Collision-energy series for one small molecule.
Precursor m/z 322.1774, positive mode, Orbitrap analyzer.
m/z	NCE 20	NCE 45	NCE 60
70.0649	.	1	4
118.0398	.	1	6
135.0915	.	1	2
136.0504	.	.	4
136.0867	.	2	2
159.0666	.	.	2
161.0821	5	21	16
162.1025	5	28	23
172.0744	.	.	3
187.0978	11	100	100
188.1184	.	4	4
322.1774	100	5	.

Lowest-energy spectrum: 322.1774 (C17H20N7+) on top. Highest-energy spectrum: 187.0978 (C10H11N4+) on top.
{"adduct": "[M+H]+", "fragments": "187.0978 C10H11N4+; 162.1025 C9H12N3+; 161.0821 C8H9N4+", "formula": "C17H19N7", "smiles": "c1nc2c(c(N3CCN(c4ncnc5[nH]ccc45)CC3)n1)CCC2"}
